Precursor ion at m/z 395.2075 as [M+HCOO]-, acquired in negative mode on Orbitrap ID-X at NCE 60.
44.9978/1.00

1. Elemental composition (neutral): C20H30O5
2. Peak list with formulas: 44.9978 CHO2-
3. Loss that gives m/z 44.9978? C20H30O5
4. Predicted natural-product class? Terpenoids / Diterpenoids / Labdane diterpenoids
5. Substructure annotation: lactone, alcohol
6. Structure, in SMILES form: C=C1CCC2C(C)(CO)C(O)CCC2(C)C1CC=C1C(=O)OCC1O
7. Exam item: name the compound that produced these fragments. Andropanolide
8. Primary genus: Andrographis
